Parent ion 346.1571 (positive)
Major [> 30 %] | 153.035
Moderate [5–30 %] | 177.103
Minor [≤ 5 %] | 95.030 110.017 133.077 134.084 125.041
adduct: [M+H]+
candidate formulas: C18H20FN3O3 (+2.8 ppm), C12H29Cl2N5S (-6.5 ppm), C16H20ClN7 (+8.6 ppm); 59 CHNOPSFCl formulas within 10 ppm
formula: C18H20FN3O3
precursor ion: C18H21FN3O3+
smiles: COc1ccc(C(=O)NCc2cccc(N3CCOCC3)n2)c(F)c1
instrument: Bruker timsTOF Pro 2
collision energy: 40 eV
ccs: 181.0
